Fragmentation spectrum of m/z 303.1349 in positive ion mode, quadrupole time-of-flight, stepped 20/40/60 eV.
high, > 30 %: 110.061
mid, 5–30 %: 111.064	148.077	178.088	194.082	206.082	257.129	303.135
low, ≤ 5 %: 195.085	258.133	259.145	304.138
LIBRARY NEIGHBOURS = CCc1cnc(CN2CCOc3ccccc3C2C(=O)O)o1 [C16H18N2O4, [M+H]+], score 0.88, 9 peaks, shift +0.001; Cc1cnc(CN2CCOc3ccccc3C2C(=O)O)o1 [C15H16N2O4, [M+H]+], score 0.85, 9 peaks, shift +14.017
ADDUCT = [M+H]+
FORMULA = C16H18N2O4
PRECURSOR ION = C16H19N2O4+
RDBE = 9
SMILES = c12ccccc1OCCN(Cc1nc(C)c(C)o1)C2C(=O)O
